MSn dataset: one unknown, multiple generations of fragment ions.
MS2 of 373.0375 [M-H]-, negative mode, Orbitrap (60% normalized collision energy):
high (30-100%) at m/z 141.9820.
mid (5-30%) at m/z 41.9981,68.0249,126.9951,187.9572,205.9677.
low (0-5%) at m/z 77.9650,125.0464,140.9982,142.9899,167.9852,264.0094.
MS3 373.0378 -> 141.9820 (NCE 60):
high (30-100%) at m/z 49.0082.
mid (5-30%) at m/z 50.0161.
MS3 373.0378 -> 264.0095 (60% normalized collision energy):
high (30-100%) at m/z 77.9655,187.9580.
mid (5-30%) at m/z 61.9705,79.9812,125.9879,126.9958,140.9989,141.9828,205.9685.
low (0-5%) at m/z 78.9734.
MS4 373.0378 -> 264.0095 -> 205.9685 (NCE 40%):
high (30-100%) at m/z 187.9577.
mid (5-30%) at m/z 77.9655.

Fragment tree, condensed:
C13H14ClN4O5S- -(C4H3N3O)-> C9H11ClNO4S- -(C3H6O)-> C6H5ClNO3S-
1. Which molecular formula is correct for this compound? C13H15ClN4O5S
2. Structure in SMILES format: c1(S(=O)(=O)NC(=O)Cn2cncn2)cc(Cl)ccc1OCCOC
